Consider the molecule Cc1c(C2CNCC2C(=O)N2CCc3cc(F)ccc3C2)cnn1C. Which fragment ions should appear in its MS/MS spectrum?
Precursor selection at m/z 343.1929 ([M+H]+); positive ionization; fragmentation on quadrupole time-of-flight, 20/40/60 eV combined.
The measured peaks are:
BIG PEAKS (>30%) | 109.0769, 343.1936 [C19H24FN4O+]
MID-SIZE PEAKS (5-30%) | 121.0769, 123.0924, 135.0910 [C8H11N2+], 138.1034, 150.1032, 152.0877 [C9H11FN+], 163.0874 [C9H11N2O+], 164.0884 [C10H11FN+], 192.1139 [C10H14N3O+], 314.1667 [C18H21FN3O+]
CCS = 183.3
